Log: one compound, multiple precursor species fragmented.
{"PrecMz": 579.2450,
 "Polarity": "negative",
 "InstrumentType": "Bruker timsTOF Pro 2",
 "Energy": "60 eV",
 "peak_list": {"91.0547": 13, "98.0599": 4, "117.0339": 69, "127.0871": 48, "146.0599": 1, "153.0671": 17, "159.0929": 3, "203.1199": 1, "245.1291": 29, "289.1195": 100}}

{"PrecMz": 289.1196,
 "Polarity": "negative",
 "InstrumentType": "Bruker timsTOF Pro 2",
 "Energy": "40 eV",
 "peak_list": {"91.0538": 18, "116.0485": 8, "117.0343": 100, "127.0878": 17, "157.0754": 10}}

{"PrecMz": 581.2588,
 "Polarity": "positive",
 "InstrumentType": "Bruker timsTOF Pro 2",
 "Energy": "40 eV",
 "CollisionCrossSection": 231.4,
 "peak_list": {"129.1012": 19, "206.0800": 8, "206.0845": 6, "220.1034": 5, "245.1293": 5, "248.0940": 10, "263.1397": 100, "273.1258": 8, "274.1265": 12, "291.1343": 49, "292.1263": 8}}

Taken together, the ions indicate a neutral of 290.1261 from 579.2450 as [2M-H]-; 290.1269 from 289.1196 as [M-H]-; 290.1258 from 581.2588 as [2M+H]+.
FORMULA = C15H18N2O4
FRAGMENTS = from the [2M+H]+ precursor, 291.1343 C15H19N2O4+; 263.1397 C14H19N2O3+; 248.0940 C13H14NO4+; 206.0800 C11H12NO3+; 129.1012 C6H13N2O+
SMILES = CC1(C)C(=O)NCCN1C(=O)Cc1cccc(C(=O)O)c1
NAME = 3-[2-(2,2-dimethyl-3-oxopiperazin-1-yl)-2-oxoethyl]benzoic acid
